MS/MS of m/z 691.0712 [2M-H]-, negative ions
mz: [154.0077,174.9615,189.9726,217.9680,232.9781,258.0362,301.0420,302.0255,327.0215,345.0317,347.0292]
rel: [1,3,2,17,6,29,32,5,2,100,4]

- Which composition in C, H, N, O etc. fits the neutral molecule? C13H15ClN2O5S
- Annotated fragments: 345.0317 C13H14ClN2O5S-, 301.0420 C12H14ClN2O3S-, 258.0362 C11H13ClNO2S-, 217.9680 C7H5ClNO3S-
- Rings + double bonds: 7
- Structure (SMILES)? NC(=O)c1cc(Cl)cc(S(=O)(=O)N2CCC(C(=O)O)CC2)c1
- Which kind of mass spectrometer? Bruker timsTOF Pro 2
- CE: 60 eV
- Collision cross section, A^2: 233.8
